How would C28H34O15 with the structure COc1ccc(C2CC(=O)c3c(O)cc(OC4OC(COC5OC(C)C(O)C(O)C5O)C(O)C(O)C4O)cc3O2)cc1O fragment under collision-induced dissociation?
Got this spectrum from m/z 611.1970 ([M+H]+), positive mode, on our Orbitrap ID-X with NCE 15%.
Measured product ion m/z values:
465.1392 3
449.1442 2
431.1338 2
413.1232 3
369.0967 2
345.0971 5
303.0864 100
147.0649 4
129.0542 7
85.0280 6
71.0487 2
